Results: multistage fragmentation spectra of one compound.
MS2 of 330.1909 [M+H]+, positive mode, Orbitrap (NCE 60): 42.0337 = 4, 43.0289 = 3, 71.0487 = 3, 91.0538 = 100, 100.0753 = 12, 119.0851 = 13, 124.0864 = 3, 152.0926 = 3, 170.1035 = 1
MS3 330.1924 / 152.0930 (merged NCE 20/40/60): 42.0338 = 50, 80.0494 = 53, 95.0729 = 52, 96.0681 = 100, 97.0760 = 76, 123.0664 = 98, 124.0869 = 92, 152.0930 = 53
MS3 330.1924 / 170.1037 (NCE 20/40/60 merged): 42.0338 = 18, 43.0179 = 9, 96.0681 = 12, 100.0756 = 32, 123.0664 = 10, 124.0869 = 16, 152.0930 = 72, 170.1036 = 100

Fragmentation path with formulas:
C17H24N5O2+, minus C11H14O2 gives C6H10N5+
C17H24N5O2+, minus C11H12O gives C6H12N5O+
1. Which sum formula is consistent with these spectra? C17H23N5O2
2. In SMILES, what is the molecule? CCC(CC(=O)N1CCC(O)(c2nn[nH]n2)CC1)c1ccccc1
